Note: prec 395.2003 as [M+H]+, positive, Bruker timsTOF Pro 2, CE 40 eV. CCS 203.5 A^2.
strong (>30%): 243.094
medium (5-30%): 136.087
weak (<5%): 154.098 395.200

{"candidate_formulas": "C21H23FN6O (+3.3 ppm), C11H29F2N6O5P (+6.4 ppm), C17H34N2O4S2 (-7.5 ppm); 87 CHNOPSFCl formulas within 10 ppm", "formula": "C21H23FN6O", "fragments": "243.094 C14H12FN2O+; 136.087 C7H10N3+", "smiles": "Cc1nnc2n1CC(NC(=O)c1nn(-c3cccc(F)c3)c3c1CCCC3)CC2"}
